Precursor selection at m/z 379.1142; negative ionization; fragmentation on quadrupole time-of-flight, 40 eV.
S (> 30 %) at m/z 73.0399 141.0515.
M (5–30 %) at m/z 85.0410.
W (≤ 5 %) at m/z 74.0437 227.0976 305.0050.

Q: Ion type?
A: [M+HCOO]-
Q: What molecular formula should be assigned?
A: C14H20F2N2O3S
Q: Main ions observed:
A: 85.0410 C3H5N2O-; 73.0399 C2H5N2O-
Q: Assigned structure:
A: CC(CNC(=O)N(C)CCS(C)(=O)=O)c1ccc(F)c(F)c1
